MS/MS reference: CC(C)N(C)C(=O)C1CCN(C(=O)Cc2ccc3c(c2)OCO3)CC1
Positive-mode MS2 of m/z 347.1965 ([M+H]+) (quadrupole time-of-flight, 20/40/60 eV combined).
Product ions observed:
74.097  10.6
77.039  8.6
79.055  3.2
84.081  20.8
94.066  4.2
105.035  3.6
112.077  70.8
135.045  71.1
185.166  14.2
274.108  2.2
329.186  3.5
347.197  100.0
CCS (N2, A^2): 185.1
